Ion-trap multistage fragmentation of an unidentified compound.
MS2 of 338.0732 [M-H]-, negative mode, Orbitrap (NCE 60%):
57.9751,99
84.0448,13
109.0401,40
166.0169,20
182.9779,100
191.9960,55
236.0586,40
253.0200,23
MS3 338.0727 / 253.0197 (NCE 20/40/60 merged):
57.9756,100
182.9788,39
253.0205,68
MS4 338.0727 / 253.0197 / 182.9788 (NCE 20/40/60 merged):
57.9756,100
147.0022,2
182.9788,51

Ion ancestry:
C15H17ClN3O2S-, minus C4H7NO gives C11H10ClN2OS-, minus C4H6O gives C7H4ClN2S-
Question: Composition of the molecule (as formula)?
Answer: C15H18ClN3O2S
Question: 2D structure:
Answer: CCCC(=O)Nc1ccc(Cl)c(NC(=S)NC(=O)C2CC2)c1
